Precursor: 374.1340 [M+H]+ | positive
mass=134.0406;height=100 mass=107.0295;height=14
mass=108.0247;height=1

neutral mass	373.1260
candidate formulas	C19H20FN3O2S (+1.9 ppm), C11H21F6N3O2S (+2.3 ppm), C18H25ClFNO2S (-3.0 ppm), C21H21ClFNO2 (+6.0 ppm), C17H19F4N3S (+8.4 ppm); 104 CHNOPSFCl formulas within 10 ppm
formula	C19H20FN3O2S
smiles	N#Cc1ccc(F)c(CN2CCC(NS(=O)(=O)c3ccccc3)CC2)c1
name	N-{1-[(5-cyano-2-fluorophenyl)methyl]piperidin-4-yl}benzenesulfonamide
instrument	Bruker timsTOF Pro 2
collision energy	60 eV
ccs	185.0
